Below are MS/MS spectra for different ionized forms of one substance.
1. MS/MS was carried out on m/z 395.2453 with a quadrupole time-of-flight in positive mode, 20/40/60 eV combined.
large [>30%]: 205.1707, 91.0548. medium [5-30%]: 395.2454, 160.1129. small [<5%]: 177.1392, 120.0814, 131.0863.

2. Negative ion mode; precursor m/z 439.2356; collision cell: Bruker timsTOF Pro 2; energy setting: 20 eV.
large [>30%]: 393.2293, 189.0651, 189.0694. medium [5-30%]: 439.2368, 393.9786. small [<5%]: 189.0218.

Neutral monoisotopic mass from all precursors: 394.2380 from 395.2453 as [M+H]+, 394.2374 from 439.2356 as [M+HCOO]-.
1. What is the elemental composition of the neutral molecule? C23H30N4O2
2. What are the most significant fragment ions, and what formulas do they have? from the [M+H]+ precursor, 205.1707 C13H21N2+; 177.1392 C11H17N2+; 160.1129 C11H14N+; 91.0548 C7H7+
3. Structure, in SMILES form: CCN(C(=O)NCCc1cccc(C(N)=O)c1)C1CCN(Cc2ccccc2)C1
4. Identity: 3-(2-{[(1-benzylpyrrolidin-3-yl)(ethyl)carbamoyl]amino}ethyl)benzamide
